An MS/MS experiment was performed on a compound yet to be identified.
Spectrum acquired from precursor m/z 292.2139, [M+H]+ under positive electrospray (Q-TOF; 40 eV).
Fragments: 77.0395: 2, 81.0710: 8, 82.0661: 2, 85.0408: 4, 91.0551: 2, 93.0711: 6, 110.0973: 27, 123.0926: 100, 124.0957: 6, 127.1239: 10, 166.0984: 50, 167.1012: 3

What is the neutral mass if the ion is [M+H]+? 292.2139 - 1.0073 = 291.2066 Da.
Entry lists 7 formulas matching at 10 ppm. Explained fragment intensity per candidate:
C12H26FN5O2 -1.5 ppm, 18%
C15H25N5O +2.4 ppm, 87%
C13H30N3O2P -3.2 ppm, 21%
Fragment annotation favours C15H25N5O, with a +2.4 ppm error and RDBE of 6.
Interpretation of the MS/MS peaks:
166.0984 C8H12N3O+, loss of C7H14N2
127.1239 C7H15N2+, loss of C8H11N3O
123.0926 C7H11N2+, loss of C8H15N3O
110.0973 C7H12N+, loss of C8H14N4O
93.0711 C7H9+, loss of C8H17N5O
85.0408 C3H5N2O+, loss of C12H21N3
81.0710 C6H9+, loss of C9H17N5O
Suggested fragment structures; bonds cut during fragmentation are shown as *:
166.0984 *C(=O)NCCc1cc(C)n(C)n1
127.1239 *N1CC(N)C2(CCC2)C1
123.0926 *CCc1cc(C)n(C)n1
The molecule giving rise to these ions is Cc1cc(CCNC(=O)N2CC(N)C3(CCC3)C2)nn1C (C15H25N5O).
Other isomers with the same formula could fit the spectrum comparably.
